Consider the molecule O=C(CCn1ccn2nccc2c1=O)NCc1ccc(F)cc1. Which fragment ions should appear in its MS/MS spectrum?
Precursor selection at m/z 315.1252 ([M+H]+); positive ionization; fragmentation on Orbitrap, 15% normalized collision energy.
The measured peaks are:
315.125; 20 C16H16FN4O2+ | 298.099; 3 C16H13FN3O2+ | 190.061; 100 C9H8N3O2+ | 180.082; 19 C10H11FNO+ | 136.051; 3 C6H6N3O+ | 109.045; 9 C7H6F+ |
55.018; 2 C3H3O+
